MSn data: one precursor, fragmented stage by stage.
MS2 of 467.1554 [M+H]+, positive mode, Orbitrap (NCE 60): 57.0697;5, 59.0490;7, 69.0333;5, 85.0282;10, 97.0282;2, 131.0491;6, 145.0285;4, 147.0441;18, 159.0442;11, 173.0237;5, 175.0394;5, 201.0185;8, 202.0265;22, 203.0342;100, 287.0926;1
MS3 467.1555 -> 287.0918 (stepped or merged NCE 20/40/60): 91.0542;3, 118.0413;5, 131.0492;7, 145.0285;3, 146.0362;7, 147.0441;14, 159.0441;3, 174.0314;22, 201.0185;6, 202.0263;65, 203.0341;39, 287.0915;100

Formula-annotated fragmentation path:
C22H27O11+ -(C6H12O6)-> C16H15O5+
{"formula": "C22H26O11", "class": "Furanocoumarins", "smiles": "CC(C)(OC1OC(CO)C(O)C(O)C1O)C(O)COc1c2ccoc2cc2oc(=O)ccc12", "reported_from": "Prangos pabularia"}
